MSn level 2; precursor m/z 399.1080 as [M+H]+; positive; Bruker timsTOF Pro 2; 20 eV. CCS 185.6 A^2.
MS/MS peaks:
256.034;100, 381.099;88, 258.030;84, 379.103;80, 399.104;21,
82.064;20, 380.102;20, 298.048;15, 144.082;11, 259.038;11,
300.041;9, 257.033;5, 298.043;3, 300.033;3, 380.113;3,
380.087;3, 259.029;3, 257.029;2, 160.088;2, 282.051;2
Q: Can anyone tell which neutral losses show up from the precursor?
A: FH (hydrogen fluoride) to 379.103
Q: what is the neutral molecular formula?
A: C18H24BrFN2O2
Q: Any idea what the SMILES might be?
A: COc1ccc(Br)cc1C1CCCN1C(=O)CC1CCNCC1F
